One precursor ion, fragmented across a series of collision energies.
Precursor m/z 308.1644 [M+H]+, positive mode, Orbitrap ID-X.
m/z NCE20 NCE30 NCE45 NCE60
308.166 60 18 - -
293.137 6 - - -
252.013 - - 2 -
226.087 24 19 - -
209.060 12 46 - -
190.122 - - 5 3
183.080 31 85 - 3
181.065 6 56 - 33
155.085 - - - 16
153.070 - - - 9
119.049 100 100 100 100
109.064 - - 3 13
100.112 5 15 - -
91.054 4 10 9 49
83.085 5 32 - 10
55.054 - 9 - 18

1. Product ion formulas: 226.087 C14H12NO2+; 209.060 C14H9O2+; 183.080 C13H11O+; 181.065 C13H9O+; 155.085 C12H11+; 109.064 C7H9O+; 100.112 C6H14N+; 83.085 C6H11+
2. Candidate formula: C20H21NO2
3. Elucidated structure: C1CCCC(NC(=O)Cc2coc3ccc4ccccc4c23)C1
